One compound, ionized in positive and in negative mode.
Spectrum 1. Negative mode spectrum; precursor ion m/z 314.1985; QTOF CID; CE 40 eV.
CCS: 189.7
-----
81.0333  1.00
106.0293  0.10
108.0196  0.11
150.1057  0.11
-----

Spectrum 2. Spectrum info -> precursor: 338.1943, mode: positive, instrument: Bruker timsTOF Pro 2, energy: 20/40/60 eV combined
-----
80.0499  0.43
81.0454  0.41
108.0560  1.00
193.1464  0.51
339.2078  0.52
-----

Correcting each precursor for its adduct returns 315.2058 from 314.1985 as [M-H]-, 315.2051 from 338.1943 as [M+Na]+.
{"formula": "C17H25N5O", "fragments": "from the [M+Na]+ precursor, 193.1464 C10H17N4+, 108.0560 C5H6N3+, 81.0454 C4H5N2+, 80.0499 C5H6N+", "smiles": "CC(C1CC1)n1cc(NC(=O)NCC2CCC(C#N)CC2)cn1"}
